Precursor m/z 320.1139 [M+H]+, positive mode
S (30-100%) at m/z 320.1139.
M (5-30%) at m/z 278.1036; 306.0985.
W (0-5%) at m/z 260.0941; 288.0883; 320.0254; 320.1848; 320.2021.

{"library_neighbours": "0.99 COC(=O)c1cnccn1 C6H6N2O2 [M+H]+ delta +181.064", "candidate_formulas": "C9H14F5N5O2 (-0.4 ppm), C17H13N5O2 (-0.9 ppm), C9H17N7O4S (+1.1 ppm), C14H19F2NO3S (+3.9 ppm), C8H22ClN5O4S (-4.6 ppm); 28 CHNOPSFCl formulas within 5 ppm", "formula": "C17H13N5O2", "smiles": "COC(=O)c1cc2c([nH]c3ccccc32)c(-c2ccnc(N)n2)n1", "instrument": "Orbitrap ID-X", "collision_energy": "NCE 20%"}
